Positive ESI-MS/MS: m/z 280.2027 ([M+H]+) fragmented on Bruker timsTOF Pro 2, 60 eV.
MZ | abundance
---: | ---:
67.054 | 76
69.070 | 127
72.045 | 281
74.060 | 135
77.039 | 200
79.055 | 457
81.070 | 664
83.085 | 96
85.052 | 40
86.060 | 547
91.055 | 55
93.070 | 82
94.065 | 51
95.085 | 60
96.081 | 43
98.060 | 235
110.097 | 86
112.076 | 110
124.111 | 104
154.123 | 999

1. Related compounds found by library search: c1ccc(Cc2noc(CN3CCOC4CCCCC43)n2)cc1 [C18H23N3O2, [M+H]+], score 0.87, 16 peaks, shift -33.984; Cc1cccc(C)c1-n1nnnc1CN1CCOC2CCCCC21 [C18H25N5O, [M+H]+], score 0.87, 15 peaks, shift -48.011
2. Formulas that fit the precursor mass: C8H25N9S (+0.2 ppm), C12H26FN3O3 (-1.4 ppm), C15H25N3O2 (+2.7 ppm), C14H30ClNO2 (-3.9 ppm), C10H26ClN7 (+5.7 ppm); 8 CHNOPSFCl formulas within 10 ppm
3. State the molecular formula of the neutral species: C15H25N3O2
4. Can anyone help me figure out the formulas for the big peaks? 154.123 C9H16NO+; 98.060 C5H8NO+; 86.060 C4H8NO+; 81.070 C6H9+; 79.055 C6H7+; 77.039 C6H5+; 74.060 C3H8NO+; 72.045 C3H6NO+
5. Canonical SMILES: C1CCCC2C1OCCN2Cc1noc(C(C)(C)C)n1
